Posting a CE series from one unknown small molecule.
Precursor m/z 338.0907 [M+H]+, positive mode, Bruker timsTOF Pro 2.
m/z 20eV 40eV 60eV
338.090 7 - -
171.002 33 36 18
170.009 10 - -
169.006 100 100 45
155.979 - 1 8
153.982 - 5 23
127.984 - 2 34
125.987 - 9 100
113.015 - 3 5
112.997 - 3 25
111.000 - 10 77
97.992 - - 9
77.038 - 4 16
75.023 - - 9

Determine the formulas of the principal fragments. 169.006 C8H6ClO2+; 111.000 C6H4Cl+; 77.038 C6H5+. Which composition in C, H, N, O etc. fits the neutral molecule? C15H16ClN3O4. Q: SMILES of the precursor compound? COc1ccc(Cl)cc1C(=O)N1CC(O)CC1c1nc(C)no1.
